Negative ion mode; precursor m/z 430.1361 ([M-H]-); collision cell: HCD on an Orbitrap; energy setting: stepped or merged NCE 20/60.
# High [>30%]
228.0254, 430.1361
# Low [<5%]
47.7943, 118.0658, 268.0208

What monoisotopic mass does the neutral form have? 431.1432
From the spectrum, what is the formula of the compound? C20H19F6N3O
Annotated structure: O=C(CN1CCN(c2ccccc2)CC1)Nc1cc(C(F)(F)F)cc(C(F)(F)F)c1
